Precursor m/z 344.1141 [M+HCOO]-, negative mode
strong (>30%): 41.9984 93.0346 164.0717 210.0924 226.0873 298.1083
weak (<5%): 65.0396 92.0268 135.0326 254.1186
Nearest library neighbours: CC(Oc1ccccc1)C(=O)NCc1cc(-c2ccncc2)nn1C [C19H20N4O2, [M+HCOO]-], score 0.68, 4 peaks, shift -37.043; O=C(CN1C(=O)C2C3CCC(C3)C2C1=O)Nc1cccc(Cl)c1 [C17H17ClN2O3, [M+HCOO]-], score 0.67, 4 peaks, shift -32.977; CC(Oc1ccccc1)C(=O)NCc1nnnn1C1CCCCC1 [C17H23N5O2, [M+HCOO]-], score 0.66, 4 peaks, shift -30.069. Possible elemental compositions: C17H17NO4 (+0.5 ppm), C10H23ClN3O3P (-2.2 ppm), C11H23Cl2N3O2 (-2.8 ppm), C10H14F5N5 (-3.5 ppm), C12H17F4NO3 (+4.8 ppm); 16 CHNOPSFCl formulas within 5 ppm. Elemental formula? C17H17NO4. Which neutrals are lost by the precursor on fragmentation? CH2O2 (formic acid from the adduct) to 298.1083. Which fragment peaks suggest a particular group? 41.9984 = cyanate. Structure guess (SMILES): CCOc1ccc(C(=O)NCc2cccc(C(=O)O)c2)cc1. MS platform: Orbitrap ID-X, MSn scans merged into one pseudo-MS2. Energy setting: merged NCE 15/20/40/60.
